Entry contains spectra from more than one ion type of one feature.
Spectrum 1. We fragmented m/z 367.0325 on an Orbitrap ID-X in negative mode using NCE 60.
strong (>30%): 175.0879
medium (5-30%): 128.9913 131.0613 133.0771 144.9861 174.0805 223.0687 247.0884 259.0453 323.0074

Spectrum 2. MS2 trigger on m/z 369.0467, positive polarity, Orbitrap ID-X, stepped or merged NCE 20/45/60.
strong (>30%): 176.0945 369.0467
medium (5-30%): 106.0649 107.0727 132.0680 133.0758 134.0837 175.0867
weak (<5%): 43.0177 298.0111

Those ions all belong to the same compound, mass 368.0398 from 367.0325 as [M-H]-, 368.0394 from 369.0467 as [M+H]+.
Question: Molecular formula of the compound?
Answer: C16H14ClFN2O3S
Question: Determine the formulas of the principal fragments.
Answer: from the [M-H]- precursor, 323.0074 C14H9ClFN2O2S-; 175.0879 C10H11N2O-; 133.0771 C8H9N2-; 131.0613 C8H7N2-; 128.9913 C6H3ClF-
Question: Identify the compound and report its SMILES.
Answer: CC(=O)N1Cc2ccc(NS(=O)(=O)c3cc(F)cc(Cl)c3)cc2C1
